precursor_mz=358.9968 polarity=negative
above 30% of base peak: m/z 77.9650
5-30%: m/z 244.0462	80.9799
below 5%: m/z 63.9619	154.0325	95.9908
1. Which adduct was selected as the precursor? [M+Cl]-
2. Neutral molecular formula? C10H16N2O4S3
3. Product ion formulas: 244.0462 C10H14NO2S2-, 80.9799 C4HS-, 77.9650 NO2S-, 63.9619 O2S-
4. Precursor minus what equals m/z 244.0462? ClH2NO2S
5. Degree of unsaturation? 4
6. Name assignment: dorzolamide
7. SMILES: CCNC1CC(C)S(=O)(=O)c2sc(S(N)(=O)=O)cc21
8. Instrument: Orbitrap ID-X
9. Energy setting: NCE 60%
